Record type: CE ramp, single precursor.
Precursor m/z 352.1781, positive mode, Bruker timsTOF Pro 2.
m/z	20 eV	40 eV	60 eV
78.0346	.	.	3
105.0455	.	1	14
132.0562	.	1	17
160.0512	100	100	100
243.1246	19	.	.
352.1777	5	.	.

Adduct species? [M+H]+
Major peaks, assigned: 243.1246 C13H15N4O+; 160.0512 C8H6N3O+; 132.0562 C7H6N3+
Identify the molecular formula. C19H21N5O2
What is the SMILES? Cc1ccn2ncc(C(=O)N3CCC(Oc4ncccc4C)CC3)c2n1
